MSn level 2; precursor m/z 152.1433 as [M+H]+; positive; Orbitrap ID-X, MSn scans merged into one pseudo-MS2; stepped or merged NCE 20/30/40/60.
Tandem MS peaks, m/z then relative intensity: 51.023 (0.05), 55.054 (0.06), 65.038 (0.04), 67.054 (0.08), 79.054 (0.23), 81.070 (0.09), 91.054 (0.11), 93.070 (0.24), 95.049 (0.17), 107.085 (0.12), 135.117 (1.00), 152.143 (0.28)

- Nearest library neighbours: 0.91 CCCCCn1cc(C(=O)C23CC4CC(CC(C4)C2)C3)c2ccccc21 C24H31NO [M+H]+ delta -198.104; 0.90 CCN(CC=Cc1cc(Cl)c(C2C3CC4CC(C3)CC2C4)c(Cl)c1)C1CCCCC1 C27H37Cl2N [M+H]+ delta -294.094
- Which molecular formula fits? C10H17N
- PRECURSOR_FORMULA: C10H18N+
- Can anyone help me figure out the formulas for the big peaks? 135.117 C10H15+; 93.070 C7H9+; 79.054 C6H7+
- So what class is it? Organic nitrogen compounds > Organonitrogen compounds > Amines
- Identify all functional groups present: primary amine
- Which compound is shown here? amantadine
- In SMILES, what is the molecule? NC12CC3CC(CC(C3)C1)C2
